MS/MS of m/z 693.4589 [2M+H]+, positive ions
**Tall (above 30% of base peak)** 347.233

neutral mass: 346.2256
formula: C20H30N2O3
fragments: 347.233 C20H31N2O3+
rdbe: 7
instrument: Bruker timsTOF Pro 2
collision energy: 40 eV
ccs: 245.6
